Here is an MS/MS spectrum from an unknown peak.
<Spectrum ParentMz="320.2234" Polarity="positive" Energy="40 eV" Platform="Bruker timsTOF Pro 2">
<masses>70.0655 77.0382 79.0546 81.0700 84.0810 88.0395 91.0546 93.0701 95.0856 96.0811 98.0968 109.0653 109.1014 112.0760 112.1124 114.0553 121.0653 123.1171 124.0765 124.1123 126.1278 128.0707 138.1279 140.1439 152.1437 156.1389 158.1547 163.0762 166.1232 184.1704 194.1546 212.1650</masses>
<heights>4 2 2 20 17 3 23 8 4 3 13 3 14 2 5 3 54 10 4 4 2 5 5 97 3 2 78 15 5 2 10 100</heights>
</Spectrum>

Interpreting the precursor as [M+H]+ gives M = 320.2234 - 1.0073, i.e. 319.2161 Da.
11 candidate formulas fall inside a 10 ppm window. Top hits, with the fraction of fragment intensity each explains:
C12H29N7OS +2.2 ppm, 83%
C19H29NO3 +4.3 ppm, 100%
C13H30N5O2P +7.6 ppm, 82%
C12H26FN7O2 +9.2 ppm, 82%
The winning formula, C19H29NO3, shows a +4.3 ppm deviation and RDBE 6.
Main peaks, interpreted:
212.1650 C12H22NO2+, loss of C7H8O
158.1547 C9H20NO+, loss of C10H10O2
140.1439 C9H18N+, loss of C10H12O3
121.0653 C8H9O+, loss of C11H21NO2
91.0546 C7H7+, loss of C12H23NO3
Suggested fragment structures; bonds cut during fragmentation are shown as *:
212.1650 *CCC(=O)N1CCCC(CO)(C(C)C)C1
158.1547 *N1CCCC(CO)(C(C)C)C1
140.1439 *CC1(C(C)C)CCCN(*)C1
121.0653 *COc1cccc(C)c1
Answer: C19H29NO3, Cc1cccc(OCCC(=O)N2CCCC(CO)(C(C)C)C2)c1
Heads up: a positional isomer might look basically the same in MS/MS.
